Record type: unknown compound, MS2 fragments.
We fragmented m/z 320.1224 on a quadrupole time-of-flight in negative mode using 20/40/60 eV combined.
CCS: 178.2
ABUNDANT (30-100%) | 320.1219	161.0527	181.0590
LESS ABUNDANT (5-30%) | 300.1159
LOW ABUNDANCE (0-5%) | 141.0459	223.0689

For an [M-H]- ion, the uncharged species has mass 320.1224 + 1.0073 = 321.1297 Da.
Even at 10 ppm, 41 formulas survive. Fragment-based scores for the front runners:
C17H21FNO2P +0.9 ppm, 100%
C7H19F3N7O2P +2.1 ppm, 100%
C16H17F2N3O2 +2.5 ppm, 100%
Candidate C16H17F2N3O2 preferred (+2.5 ppm, RDBE 9); candidates such as C17H21FNO2P achieve the same coverage only with more heteroatom kinds.
My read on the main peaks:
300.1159 C16H15FN3O2-, loss of hydrogen fluoride (FH)
223.0689 C11H9F2N2O-, loss of C5H7NO
181.0590 C9H7F2N2-, loss of C7H9NO2
141.0459 C9H5N2-, loss of C7H11F2NO2
Solution: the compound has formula C16H17F2N3O2 and SMILES O=C(CC1CCCC(=O)N1)Nc1ccc2ccn(C(F)F)c2c1.
